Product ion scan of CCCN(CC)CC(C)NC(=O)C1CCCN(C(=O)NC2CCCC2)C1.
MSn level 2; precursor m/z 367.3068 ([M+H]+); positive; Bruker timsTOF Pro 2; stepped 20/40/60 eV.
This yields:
small (below 5%) | 86.0974 [C5H12N+]	94.0663 [C6H8N+]	111.0926 [C6H11N2+]	112.0768 [C6H10NO+]	140.1080 [C8H14NO+]	152.1082 [C9H14NO+]
medium (5-30%) | 126.0922 [C7H12NO+]	128.1442 [C8H18N+]	137.0717 [C7H9N2O+]	169.1344 [C9H17N2O+]	280.2029 [C15H26N3O2+]
large (above 30% of base peak) | 195.1136 [C10H15N2O2+]	367.3087 [C20H39N4O2+]
